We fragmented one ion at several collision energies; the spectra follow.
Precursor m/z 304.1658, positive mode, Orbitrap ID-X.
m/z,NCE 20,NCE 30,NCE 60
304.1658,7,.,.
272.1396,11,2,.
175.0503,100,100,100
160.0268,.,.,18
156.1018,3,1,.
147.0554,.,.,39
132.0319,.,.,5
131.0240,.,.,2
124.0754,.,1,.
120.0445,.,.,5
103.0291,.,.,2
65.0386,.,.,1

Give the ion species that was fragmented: [M+H]+. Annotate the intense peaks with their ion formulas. 272.1396 C15H18N3O2+; 175.0503 C9H7N2O2+; 160.0268 C8H4N2O2+; 147.0554 C8H7N2O+. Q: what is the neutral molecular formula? C16H21N3O3. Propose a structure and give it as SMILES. COc1ccc2c(C(=O)N3CCCC(C)(OC)C3)cnn2c1.
